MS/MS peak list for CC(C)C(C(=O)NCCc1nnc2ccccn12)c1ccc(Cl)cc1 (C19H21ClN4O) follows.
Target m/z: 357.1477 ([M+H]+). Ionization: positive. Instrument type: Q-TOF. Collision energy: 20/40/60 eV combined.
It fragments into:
93.0448	26
94.0523	12
107.0606	3
125.0156	42	C7H6Cl+
133.0637	2
134.0717	25	C7H8N3+
139.0312	3
146.0718	84	C8H8N3+
163.0984	100	C8H11N4+
167.0628	5	C10H12Cl+
339.1368	2	C19H20ClN4+
357.1483	59	C19H22ClN4O+
Collision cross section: 176.2
